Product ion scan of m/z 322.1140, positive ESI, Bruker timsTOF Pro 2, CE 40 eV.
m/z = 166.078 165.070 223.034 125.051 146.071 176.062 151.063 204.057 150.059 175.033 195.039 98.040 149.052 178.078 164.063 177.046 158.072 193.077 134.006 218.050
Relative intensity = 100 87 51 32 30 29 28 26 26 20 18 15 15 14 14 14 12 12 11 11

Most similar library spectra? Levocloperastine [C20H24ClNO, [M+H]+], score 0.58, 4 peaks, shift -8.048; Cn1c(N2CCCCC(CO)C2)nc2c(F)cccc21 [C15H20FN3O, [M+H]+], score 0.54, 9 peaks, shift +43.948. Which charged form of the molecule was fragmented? [M+H]+. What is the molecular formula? C14H16FN5OS. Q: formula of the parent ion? C14H17FN5OS+. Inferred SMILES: c1(NC(=O)CSCC(=C)C)cc(-n2nnnc2C)ccc1F. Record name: N-[2-fluoro-5-(5-methyl-1H-1,2,3,4-tetrazol-1-yl)phenyl]-2-[(2-methylprop-2-en-1-yl)sulfanyl]acetamide.
